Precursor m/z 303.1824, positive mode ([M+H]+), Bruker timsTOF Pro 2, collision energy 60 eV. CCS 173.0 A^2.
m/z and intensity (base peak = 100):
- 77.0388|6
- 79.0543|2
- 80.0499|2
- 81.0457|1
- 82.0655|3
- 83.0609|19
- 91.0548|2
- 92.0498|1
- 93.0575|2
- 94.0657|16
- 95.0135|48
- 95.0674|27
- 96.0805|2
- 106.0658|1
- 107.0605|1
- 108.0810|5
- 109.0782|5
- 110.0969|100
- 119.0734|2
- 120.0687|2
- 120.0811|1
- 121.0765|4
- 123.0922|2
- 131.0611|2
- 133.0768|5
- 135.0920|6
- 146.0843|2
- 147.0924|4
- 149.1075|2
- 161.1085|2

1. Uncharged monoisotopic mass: 302.1743
2. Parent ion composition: C16H23N4O2+
3. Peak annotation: 110.0969 C7H12N+; 95.0135 C5H3O2+; 94.0657 C6H8N+; 83.0609 C4H7N2+; 77.0388 C6H5+
4. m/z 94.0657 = C6H8N+
5. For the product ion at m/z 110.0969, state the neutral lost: C9H11N3O2
6. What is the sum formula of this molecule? C16H22N4O2
7. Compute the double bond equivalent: 8
8. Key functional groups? amide, tertiary amine, piperidine, furan, imidazole
9. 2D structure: CN1CCCC(CNC(=O)c2ccoc2)C1c1cncn1C
